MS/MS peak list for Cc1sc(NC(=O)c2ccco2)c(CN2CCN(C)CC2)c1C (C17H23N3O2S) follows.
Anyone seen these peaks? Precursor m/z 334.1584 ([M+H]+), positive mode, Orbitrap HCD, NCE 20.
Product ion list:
[101.107,100.0] C5H13N2+
[166.032,44.7] C8H8NOS+
[206.063,4.9] C11H12NOS+
[234.058,85.2] C12H12NO2S+
[334.159,3.5] C17H24N3O2S+
